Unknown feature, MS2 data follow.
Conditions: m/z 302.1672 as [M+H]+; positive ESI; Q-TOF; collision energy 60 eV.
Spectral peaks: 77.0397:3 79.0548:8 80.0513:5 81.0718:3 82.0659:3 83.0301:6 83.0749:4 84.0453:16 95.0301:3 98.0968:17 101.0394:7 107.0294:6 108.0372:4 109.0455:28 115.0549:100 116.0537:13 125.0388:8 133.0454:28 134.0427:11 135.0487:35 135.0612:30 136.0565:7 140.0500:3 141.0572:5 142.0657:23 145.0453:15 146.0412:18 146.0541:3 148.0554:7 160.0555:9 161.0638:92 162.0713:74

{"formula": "C17H20FN3O", "smiles": "C=CCN(C(=O)NCCc1c[nH]c2ccc(F)cc12)C1CC1"}
